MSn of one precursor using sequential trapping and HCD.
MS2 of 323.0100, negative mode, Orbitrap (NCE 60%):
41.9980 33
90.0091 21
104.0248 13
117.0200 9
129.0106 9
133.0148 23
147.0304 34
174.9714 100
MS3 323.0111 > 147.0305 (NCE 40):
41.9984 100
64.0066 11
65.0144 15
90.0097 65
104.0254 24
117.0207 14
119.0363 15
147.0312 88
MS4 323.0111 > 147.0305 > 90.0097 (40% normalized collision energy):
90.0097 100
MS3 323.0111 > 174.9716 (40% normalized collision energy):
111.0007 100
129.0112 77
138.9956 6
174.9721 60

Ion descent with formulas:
C13H9Cl2N4O2- -(C7H6Cl2O)-> C6H3N4O- -(C2H3NO)-> C4N3-
C13H9Cl2N4O2- -(C6H4N4O)-> C7H5Cl2O-
What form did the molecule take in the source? [M-H]-. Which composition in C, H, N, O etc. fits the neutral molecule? C13H10Cl2N4O2. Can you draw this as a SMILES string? Cc1cc(Cl)cc(Cl)c1OCC(=O)Nc1[nH]ncc1C#N.
